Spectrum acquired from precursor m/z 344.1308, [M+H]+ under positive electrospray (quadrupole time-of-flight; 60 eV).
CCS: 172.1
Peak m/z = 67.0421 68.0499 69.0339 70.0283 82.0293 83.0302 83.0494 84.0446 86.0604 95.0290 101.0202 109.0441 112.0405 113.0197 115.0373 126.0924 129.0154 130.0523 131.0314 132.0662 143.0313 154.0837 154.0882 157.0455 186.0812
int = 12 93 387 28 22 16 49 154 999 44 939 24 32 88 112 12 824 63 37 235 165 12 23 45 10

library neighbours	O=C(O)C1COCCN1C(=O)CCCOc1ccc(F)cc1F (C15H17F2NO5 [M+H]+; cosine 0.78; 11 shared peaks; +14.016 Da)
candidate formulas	C20H14FN5 (+0.6 ppm), C16H19F2NO5 (+1.1 ppm), C12H21N7OS2 (-4.0 ppm), C17H20F3NOS (+5.1 ppm), C9H20Cl2FN9 (+9.5 ppm); 64 CHNOPSFCl formulas within 10 ppm
formula	C16H19F2NO5
fragments	143.0313 C7H5F2O+; 132.0662 C5H10NO3+; 129.0154 C6H3F2O+; 101.0202 C5H3F2+; 86.0604 C4H8NO+; 84.0446 C4H6NO+; 69.0339 C4H5O+; 68.0499 C4H6N+
name	4-[2-(2,4-difluorophenoxy)-3-methylbutanoyl]morpholine-2-carboxylic acid
smiles	CC(C)C(Oc1ccc(F)cc1F)C(=O)N1CCOC(C(=O)O)C1
